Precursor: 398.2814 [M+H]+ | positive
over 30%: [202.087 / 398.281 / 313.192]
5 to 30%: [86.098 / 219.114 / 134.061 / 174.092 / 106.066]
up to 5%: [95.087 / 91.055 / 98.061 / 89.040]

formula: C24H35N3O2
fragments: 313.192 C19H25N2O2+; 202.087 C12H12NO2+; 86.098 C5H12N+
neutral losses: C5H11N (piperidine) to 313.192
smiles: O=C(NCC1(N2CCCCC2)CCCCC1)c1ccc(CN2CCCC2=O)cc1
instrument: Bruker timsTOF Pro 2
collision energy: 20/40/60 eV combined
ccs: 209.4
